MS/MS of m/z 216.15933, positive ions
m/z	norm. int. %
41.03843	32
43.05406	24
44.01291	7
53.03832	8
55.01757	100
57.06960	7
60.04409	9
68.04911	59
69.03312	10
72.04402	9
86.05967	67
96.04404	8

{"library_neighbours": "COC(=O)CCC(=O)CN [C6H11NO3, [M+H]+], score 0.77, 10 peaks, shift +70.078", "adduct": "[M+H]+", "candidate_formulas": "C11H21NO3 (-0.4 ppm)", "formula": "C11H21NO3", "diagnostic_ions": "57.06960 = butyl cation", "smiles": "CCCCCCOC(=O)CCC(=O)CN", "name": "Hexaminolevulinate", "instrument": "Orbitrap ID-X", "collision_energy": "NCE 60"}
